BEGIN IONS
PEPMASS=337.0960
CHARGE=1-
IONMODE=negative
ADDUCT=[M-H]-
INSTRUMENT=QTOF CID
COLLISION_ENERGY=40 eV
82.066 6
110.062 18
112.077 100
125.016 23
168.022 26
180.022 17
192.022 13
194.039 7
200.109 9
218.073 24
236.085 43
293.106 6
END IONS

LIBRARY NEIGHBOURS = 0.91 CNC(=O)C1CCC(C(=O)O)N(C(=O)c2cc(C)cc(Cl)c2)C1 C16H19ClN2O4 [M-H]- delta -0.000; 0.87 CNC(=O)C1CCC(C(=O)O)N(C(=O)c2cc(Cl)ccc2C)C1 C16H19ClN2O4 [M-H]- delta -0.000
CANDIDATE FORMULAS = C16H19ClN2O4 (-0.2 ppm), C18H10N8 (+1.3 ppm), C11H16F2N4O6 (-1.5 ppm), C8H17F3N4O7 (-4.9 ppm), C14H18ClF3N2O2 (+7.1 ppm); 84 CHNOPSFCl formulas within 10 ppm
FORMULA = C16H19ClN2O4
GROUPS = carboxylic acid; amide; benzene ring; piperidine; aryl chloride
SMILES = CNC(=O)C1CCC(C(=O)O)N(C(=O)c2cccc(Cl)c2C)C1
